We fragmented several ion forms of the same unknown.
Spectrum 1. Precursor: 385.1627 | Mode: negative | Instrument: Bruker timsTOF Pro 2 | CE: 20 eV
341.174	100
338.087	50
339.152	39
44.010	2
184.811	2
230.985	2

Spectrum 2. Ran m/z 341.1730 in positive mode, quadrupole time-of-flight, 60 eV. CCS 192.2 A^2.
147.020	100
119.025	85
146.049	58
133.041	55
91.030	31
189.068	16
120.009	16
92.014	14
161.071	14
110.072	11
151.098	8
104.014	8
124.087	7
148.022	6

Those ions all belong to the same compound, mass 340.1645 from 385.1627 as [M+HCOO]-, 340.1657 from 341.1730 as [M+H]+.
Q: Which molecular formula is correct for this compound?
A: C17H20N6O2
Q: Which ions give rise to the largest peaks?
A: from the [M+HCOO]- precursor, 341.174 C17H21N6O2-
Q: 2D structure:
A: n1cc(C(=O)N2CCn3c(CC)nnc3C2)cc2c(CCC)noc12
Q: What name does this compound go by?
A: 5-{3-ethyl-5H,6H,7H,8H-[1,2,4]triazolo[4,3-a]pyrazine-7-carbonyl}-3-propyl-[1,2]oxazolo[5,4-b]pyridine
